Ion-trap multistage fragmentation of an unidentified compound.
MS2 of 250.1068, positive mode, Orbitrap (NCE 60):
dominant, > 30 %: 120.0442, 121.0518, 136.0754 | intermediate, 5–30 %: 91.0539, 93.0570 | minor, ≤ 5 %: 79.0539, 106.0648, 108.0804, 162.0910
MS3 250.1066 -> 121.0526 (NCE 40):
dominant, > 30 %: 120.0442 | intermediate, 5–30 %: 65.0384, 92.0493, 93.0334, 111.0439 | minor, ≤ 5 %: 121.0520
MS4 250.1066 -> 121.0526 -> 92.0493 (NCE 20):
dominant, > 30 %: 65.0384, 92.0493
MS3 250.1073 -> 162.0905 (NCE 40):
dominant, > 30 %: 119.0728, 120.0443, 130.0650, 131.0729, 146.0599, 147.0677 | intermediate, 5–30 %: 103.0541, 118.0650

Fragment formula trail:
C13H16NO4+ -(C6H9O3)-> C7H7NO+ -(CHO)-> C6H6N+
C13H16NO4+ -(C3H4O3)-> C10H12NO+
{"adduct": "[M+H]+", "formula": "C13H15NO4", "smiles": "COc1ccccc1N1CC(C(=O)O)CCC1=O"}
